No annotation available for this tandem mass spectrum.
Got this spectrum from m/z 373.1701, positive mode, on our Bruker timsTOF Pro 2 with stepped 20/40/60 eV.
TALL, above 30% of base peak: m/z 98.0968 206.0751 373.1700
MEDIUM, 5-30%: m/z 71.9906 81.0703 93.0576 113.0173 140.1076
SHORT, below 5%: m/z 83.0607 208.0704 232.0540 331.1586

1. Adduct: [M+H]+
2. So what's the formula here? C19H24N4O2S
3. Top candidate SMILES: CC(=O)NC1(C(=O)Nc2ccc(Sc3nccn3C)cc2)CCCCC1
